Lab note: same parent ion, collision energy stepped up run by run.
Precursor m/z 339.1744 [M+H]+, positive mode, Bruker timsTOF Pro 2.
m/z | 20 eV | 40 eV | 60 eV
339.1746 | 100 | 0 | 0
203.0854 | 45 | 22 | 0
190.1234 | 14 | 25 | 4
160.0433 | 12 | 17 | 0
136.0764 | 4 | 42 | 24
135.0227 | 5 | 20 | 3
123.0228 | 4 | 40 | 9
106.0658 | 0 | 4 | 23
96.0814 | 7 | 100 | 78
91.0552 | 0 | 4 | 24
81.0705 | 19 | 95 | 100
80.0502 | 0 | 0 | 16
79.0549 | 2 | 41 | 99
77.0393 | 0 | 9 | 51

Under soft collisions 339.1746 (C17H27N2O3S+) leads; under hard collisions 81.0705 (C6H9+) leads.
Fragments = 160.0433 C6H10NO2S+; 136.0764 C8H10NO+; 106.0658 C7H8N+; 96.0814 C6H10N+; 91.0552 C7H7+; 81.0705 C6H9+; 80.0502 C5H6N+; 79.0549 C6H7+
Formula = C17H26N2O3S
Name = N-{2-[4-(propan-2-yl)phenoxy]ethyl}-2-azabicyclo[2.2.1]heptane-2-sulfonamide
Smiles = CC(C)c1ccc(OCCNS(=O)(=O)N2CC3CCC2C3)cc1
